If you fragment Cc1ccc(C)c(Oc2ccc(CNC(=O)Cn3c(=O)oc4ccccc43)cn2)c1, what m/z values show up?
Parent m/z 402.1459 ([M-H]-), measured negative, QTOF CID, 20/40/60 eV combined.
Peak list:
93.0351(6) <C6H5O-> | 118.0298(16) <C7H4NO-> | 120.0453(80) <C7H6NO-> | 121.0654(3) <C8H9O-> | 134.0242(8) <C7H4NO2-> | 146.0486(3) <C8H6N2O-> | 148.0403(62) <C8H6NO2-> | 402.1465(100) <C23H20N3O4->
CCS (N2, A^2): 208.3
